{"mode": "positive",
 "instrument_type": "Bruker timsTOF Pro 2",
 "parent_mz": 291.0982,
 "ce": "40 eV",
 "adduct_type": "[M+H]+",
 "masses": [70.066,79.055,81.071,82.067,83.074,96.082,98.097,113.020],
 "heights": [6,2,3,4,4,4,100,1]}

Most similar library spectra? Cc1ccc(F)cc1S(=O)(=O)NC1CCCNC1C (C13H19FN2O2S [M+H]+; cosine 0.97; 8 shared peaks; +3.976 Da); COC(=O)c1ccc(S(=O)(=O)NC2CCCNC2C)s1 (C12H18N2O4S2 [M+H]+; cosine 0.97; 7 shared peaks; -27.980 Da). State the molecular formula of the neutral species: C12H16F2N2O2S. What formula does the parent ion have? C12H17F2N2O2S+. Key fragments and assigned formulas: 98.097 C6H12N+, 96.082 C6H10N+, 83.074 C5H9N+, 81.071 C6H9+, 70.066 C4H8N+. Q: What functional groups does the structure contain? secondary amine; sulfonamide; benzene ring; piperidine; aryl fluoride. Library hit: 3,4-difluoro-N-(2-methylpiperidin-3-yl)benzene-1-sulfonamide. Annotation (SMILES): CC1NCCCC1NS(=O)(=O)c1ccc(F)c(F)c1.
